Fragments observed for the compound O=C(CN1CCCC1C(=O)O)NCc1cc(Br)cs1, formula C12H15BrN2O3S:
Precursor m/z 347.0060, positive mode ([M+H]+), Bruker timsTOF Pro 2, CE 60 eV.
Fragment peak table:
intense (30-100%): 174.922
moderate (5-30%): 70.066 82.066 96.003 100.076 128.071
faint (0-5%): 94.996
CCS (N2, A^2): 174.9
